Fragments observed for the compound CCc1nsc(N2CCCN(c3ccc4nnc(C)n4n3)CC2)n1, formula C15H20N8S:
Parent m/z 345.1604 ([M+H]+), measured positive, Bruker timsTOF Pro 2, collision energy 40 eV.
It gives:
{"mass": [135.0674, 162.0783, 176.0936, 188.0939, 190.1098, 196.0907, 258.1466, 345.1609],
 "I": [33, 47, 15, 34, 40, 16, 91, 100]}
Ion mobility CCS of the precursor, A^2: 172.9
